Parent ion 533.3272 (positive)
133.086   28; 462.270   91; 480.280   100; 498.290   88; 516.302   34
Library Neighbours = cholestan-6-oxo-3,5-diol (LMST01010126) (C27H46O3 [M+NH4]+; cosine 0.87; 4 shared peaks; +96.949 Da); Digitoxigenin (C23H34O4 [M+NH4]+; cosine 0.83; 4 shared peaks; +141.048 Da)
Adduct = [M+NH4]+
Formula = C26H45NO7S
Class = Steroids and steroid derivatives
Np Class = Terpenoids > Steroids
Smiles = CC(CCC(=O)NCCS(=O)(=O)O)C1CCC2C3C(O)CC4CC(O)CCC4(C)C3CC(O)C12C
Instrument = Orbitrap ID-X
Collision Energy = NCE 15%
